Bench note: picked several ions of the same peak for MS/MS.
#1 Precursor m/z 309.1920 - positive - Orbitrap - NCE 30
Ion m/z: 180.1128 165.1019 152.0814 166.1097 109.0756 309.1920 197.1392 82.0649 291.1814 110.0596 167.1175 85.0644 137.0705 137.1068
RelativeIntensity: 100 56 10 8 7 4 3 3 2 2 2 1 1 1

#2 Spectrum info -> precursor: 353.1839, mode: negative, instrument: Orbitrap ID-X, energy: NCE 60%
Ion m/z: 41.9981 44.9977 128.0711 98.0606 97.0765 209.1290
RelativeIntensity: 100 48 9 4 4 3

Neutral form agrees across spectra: 308.1847 from 309.1920 as [M+H]+, 308.1857 from 353.1839 as [M+HCOO]-.
FORMULA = C15H24N4O3
FRAGMENTS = from the [M+H]+ precursor, 180.1128 C9H14N3O+; 166.1097 C9H14N2O+; 165.1019 C9H13N2O+; 152.0814 C7H10N3O+; 109.0756 C6H9N2+
SMILES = CCNC(=O)N1CCCCC1c1nnc(C2CCOCC2)o1
